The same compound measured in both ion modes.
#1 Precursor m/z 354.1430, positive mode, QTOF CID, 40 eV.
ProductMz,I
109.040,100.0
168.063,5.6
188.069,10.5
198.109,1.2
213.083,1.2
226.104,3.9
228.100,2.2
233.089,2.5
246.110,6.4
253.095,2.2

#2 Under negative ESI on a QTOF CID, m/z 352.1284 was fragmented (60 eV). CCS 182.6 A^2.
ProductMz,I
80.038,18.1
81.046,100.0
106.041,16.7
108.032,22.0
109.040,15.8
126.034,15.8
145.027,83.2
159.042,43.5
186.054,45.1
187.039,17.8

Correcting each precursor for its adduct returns 353.1357 from 354.1430 as [M+H]+, 353.1357 from 352.1284 as [M-H]-.
formula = C17H18F3N3O2
fragments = from the [M-H]- precursor, 186.054 C9H7F3N-, 159.042 C8H6F3-, 145.027 C7H4F3-, 108.032 C5H4N2O-, 81.046 C4H5N2-
smiles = Cc1[nH]ncc1C(=O)N1CC(c2cccc(C(F)(F)F)c2)OCC1C
